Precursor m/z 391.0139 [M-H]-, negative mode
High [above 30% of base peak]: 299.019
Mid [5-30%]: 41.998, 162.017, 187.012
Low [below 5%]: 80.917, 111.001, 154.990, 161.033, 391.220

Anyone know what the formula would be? C15H12ClF3N2O3S
Characteristic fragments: 41.998 = cyanate
Chemotaxonomic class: Benzene and substituted derivatives / Benzoic acids and derivatives
2D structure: c1(C(=O)NCCS(=O)(=O)c2ccc(C(F)(F)F)cn2)ccc(Cl)cc1
MS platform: Orbitrap ID-X
Which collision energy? NCE 15/20/60 merged
